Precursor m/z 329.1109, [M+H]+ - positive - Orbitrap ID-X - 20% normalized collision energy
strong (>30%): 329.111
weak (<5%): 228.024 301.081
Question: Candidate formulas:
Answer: C20H18ClFO (+1.8 ppm), C10H18F6N2OS (-2.4 ppm), C18H17FN2OS (-2.9 ppm), C12H25ClN2O2S2 (-3.0 ppm), C10H19ClF2N6S (-3.7 ppm); 37 CHNOPSFCl formulas within 5 ppm
Question: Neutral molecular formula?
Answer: C18H17FN2OS
Question: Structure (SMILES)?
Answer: CCn1c(-c2ccc(OC)c(F)c2)csc1=Nc1ccccc1
